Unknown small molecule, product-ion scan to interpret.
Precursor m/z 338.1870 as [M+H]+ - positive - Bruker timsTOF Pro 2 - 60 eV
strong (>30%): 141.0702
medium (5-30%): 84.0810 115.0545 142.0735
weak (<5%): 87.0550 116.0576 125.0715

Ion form [M+H]+; neutral M computed as 338.1870 - 1.0073 = 337.1797.
Entry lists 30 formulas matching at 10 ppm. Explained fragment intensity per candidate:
C17H24FN3O3 -1.3 ppm, 100%
C20H23N3O2 +2.1 ppm, 100%
C13H20FN9O +6.6 ppm, 100%
Tie-break: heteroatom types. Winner C20H23N3O2 (+2.1 ppm, RDBE 11); runner-up C17H24FN3O3 needs more element kinds.
My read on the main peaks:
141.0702 C11H9+, loss of C9H15N3O2
125.0715 C6H9N2O+, loss of C14H15NO
84.0810 C5H10N+, loss of C15H14N2O2; tetrahydropyridinium (piperidine type)
Cleavage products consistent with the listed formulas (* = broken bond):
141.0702 *Cc1cccc2ccccc12
84.0810 *C1CCN(*)CC1
Formula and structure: C20H23N3O2; O=C(Cc1cccc2ccccc12)N1CCC(N2CCNC2=O)CC1
